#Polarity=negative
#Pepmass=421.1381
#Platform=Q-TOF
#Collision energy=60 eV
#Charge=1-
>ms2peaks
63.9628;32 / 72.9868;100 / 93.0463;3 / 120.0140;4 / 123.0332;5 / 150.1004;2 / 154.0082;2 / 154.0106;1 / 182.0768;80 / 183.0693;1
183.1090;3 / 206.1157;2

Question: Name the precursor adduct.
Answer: [M-H]-
Question: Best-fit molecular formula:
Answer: C19H26N4O3S2
Question: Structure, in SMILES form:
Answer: c1(C2CCCCC2)nnc(NC(=O)NCCCS(=O)(=O)Cc2ccccc2)s1
